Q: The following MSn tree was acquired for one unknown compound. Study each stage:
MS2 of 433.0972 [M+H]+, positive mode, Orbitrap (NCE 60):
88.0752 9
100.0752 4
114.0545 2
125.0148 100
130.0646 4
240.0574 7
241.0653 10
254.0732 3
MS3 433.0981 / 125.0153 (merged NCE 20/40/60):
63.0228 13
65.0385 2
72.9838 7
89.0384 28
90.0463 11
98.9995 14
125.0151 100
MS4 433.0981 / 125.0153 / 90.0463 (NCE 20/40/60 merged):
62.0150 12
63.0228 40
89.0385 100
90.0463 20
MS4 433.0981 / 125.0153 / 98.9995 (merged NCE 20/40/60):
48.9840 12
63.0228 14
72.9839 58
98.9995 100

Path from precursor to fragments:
C21H22ClN2O4S+, minus C14H16N2O4S gives C7H6Cl+, minus Cl gives C7H6+
C21H22ClN2O4S+, minus C14H16N2O4S gives C7H6Cl+, minus C2H2 gives C5H4Cl+
formula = C21H21ClN2O4S
smiles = O=C(CS(=O)(=O)c1cn(Cc2ccc(Cl)cc2)c2ccccc12)N1CCOCC1
